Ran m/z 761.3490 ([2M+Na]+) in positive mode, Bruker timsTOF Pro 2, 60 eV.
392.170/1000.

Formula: C19H23N5O3
